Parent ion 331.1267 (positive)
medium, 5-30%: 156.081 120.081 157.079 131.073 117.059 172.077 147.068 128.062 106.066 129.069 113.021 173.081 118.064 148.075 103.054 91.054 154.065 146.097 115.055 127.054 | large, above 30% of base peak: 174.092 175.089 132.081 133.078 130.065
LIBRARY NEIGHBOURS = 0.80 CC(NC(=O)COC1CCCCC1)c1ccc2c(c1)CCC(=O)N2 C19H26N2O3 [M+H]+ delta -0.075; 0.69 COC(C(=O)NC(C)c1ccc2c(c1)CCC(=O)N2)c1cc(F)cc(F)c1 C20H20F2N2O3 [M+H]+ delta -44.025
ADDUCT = [M+H]+
NEUTRAL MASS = 330.1191
CANDIDATE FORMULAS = C15H17F3N2O3 (+0.9 ppm), C11H24FN2O4PS (+4.8 ppm), C10H20F2N4O4S (+6.3 ppm), C10H18N8O3S (-8.6 ppm); 66 CHNOPSFCl formulas within 10 ppm
FORMULA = C15H17F3N2O3
SMILES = CC(NC(=O)COCC(F)(F)F)c1ccc2c(c1)CCC(=O)N2
INSTRUMENT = Bruker timsTOF Pro 2
COLLISION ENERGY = 60 eV
CCS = 181.7
